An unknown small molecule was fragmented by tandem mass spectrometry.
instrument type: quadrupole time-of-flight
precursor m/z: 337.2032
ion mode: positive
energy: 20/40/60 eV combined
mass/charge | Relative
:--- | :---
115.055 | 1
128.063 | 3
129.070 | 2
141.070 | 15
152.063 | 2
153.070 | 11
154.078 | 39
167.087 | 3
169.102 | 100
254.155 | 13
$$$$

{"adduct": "[M+H]+", "neutral_mass": "336.1950", "precursor_ion": "C20H25N4O+", "formula": "C20H24N4O", "smiles": "c12ccccc1ccc(CC)c2CN1CCOCC1c1ncnn1C"}
